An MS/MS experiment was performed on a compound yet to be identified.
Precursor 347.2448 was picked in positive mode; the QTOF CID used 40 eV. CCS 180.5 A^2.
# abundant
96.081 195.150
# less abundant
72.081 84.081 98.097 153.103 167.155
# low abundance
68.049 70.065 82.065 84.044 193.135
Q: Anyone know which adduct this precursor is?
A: [M+H]+
Q: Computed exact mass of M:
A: 346.2369
Q: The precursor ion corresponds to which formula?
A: C19H31N4O2+
Q: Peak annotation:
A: 195.150 C11H19N2O+, 167.155 C10H19N2+, 153.103 C8H13N2O+, 98.097 C6H12N+, 96.081 C6H10N+, 84.081 C5H10N+, 84.044 C4H6NO+, 72.081 C4H10N+
Q: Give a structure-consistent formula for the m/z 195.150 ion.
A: C11H19N2O+
Q: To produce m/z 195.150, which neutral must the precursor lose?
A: C8H12N2O
Q: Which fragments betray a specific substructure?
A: 70.065 = pyrrolinium (proline/pyrrolidine immonium)
Q: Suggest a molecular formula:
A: C19H30N4O2
Q: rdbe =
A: 7
Q: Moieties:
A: lactam, tertiary amine, pyridine, pyrrolidine
Q: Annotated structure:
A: CC(C)N1CCC(N2CCC(Oc3ccnc(CN(C)C)c3)C2)C1=O
Q: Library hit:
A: 3-({2-[(dimethylamino)methyl]pyridin-4-yl}oxy)-1'-(propan-2-yl)-[1,3'-bipyrrolidin]-2'-one
